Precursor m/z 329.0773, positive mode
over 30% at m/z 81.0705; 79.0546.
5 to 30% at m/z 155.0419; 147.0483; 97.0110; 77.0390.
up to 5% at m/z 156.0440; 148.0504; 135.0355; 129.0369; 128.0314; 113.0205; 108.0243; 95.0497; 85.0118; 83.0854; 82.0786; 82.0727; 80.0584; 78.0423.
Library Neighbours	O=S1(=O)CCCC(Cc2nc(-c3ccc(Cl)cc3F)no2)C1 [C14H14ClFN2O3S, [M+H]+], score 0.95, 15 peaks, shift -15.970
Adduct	[M+H]+
Candidate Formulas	C9H17F4O6P (+0.4 ppm), C14H14F2N2O3S (+2.1 ppm), C12H18ClFO7 (-7.6 ppm), C12H22FO3PS2 (-9.7 ppm); 92 CHNOPSFCl formulas within 10 ppm
Formula	C14H14F2N2O3S
Precursor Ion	C14H15F2N2O3S+
Smiles	c1cc(-c2noc(CC3CCCS(=O)(=O)C3)n2)c(F)cc1F
Instrument	Bruker timsTOF Pro 2
Collision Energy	60 eV
Ccs	165.9
